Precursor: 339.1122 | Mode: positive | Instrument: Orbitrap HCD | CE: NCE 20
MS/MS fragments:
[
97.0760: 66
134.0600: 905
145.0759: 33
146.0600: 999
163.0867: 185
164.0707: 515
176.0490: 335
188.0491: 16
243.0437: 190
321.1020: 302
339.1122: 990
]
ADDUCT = [M+H]+
PRECURSOR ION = C14H19N4O4S+
FRAGMENTS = 321.1020 C14H17N4O3S+; 243.0437 C9H11N2O4S+; 176.0490 C5H10N3O2S+; 164.0707 C9H10NO2+; 163.0867 C9H11N2O+; 146.0600 C9H8NO+; 134.0600 C8H8NO+; 97.0760 C5H9N2+
FORMULA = C14H18N4O4S
SMILES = Cc1cnn(C)c1S(=O)(=O)NCC(Cc1ccccn1)C(=O)O
